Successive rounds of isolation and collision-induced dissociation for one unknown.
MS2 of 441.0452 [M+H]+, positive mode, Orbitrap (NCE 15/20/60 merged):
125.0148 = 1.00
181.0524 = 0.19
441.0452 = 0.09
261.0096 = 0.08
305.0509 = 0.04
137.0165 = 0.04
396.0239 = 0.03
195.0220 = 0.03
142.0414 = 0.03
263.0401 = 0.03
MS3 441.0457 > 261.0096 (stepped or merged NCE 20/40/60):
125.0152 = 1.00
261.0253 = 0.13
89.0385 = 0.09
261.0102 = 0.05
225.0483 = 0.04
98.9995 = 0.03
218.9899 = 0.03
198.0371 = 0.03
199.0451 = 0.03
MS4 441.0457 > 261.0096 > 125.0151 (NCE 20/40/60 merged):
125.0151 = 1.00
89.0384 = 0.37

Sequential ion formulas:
C17H18ClN4O4S2+ -(C8H8N2OS)-> C9H10ClN2O3S+ -(C2H4N2O3S)-> C7H6Cl+
1. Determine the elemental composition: C17H17ClN4O4S2
2. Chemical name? N-[(2-CHLOROPHENYL)METHYL]-2-[2-METHYL-5-(5-METHYL-1,2,4-OXADIAZOL-3-YL)THIOPHENE-3-SULFONAMIDO]ACETAMIDE
3. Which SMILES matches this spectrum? Cc1nc(-c2cc(S(=O)(=O)NCC(=O)NCc3ccccc3Cl)c(C)s2)no1
